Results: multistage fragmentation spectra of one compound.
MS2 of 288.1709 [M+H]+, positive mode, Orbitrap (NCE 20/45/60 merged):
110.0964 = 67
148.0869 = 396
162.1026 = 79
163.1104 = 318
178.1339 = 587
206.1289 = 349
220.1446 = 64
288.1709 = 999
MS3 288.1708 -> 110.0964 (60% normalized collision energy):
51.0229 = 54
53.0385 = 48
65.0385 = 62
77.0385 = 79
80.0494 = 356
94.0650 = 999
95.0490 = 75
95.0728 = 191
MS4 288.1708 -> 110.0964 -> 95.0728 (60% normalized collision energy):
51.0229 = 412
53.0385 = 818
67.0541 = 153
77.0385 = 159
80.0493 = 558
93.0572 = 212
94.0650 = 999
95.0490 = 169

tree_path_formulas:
C16H22N3O2+ -(C9H10N2O2)-> C7H12N+ -(CH3)-> C6H9N+
{"formula": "C16H21N3O2", "smiles": "CC(C)(C)c1ccnc(N2CCOC(c3ccco3)C2)n1", "name": "4-(4-tert-butylpyrimidin-2-yl)-2-(furan-2-yl)morpholine"}
